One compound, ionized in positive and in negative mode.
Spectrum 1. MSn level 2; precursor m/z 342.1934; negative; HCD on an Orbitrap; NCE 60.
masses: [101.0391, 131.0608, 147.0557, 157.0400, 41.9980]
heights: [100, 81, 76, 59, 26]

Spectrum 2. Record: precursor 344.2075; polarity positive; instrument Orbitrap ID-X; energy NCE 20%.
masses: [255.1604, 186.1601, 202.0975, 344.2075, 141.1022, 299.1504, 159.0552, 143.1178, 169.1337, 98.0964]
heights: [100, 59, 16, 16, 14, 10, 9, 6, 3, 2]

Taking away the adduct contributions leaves 343.2007 from 342.1934 as [M-H]-; 343.2002 from 344.2075 as [M+H]+.
Question: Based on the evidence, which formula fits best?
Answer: C18H25N5O2
Question: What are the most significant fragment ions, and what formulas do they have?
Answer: from the [M+H]+ precursor, 299.1504 C16H19N4O2+; 255.1604 C15H19N4+; 202.0975 C11H12N3O+; 186.1601 C9H20N3O+; 141.1022 C7H13N2O+
Question: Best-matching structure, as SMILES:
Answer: CN(C)C(=O)N1CCN(C(=O)Cc2[nH]nc3ccccc23)C(C)(C)C1
